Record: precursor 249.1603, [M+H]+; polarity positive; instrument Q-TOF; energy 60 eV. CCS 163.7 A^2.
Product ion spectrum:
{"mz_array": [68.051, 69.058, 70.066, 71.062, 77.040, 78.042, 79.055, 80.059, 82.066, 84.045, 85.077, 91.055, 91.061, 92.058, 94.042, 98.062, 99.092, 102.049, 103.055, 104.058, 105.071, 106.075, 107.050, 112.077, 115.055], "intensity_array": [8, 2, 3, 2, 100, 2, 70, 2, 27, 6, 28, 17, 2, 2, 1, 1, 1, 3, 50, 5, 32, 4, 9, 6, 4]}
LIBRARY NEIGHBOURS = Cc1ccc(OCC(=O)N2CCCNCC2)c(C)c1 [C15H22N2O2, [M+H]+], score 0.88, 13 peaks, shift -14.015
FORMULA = C14H20N2O2
FRAGMENTS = 105.071 C8H9+; 103.055 C8H7+; 85.077 C4H9N2+; 79.055 C6H7+; 77.040 C6H5+
DIAGNOSTIC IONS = 107.050 = hydroxybenzyl; 91.055 = benzyl/tropylium; 77.040 = phenyl
SMILES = c1(OCC(=O)N2CCC(N)C2)ccc(CC)cc1
NAME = 1-[(3R)-3-aminopyrrolidin-1-yl]-2-(4-ethylphenoxy)ethan-1-one
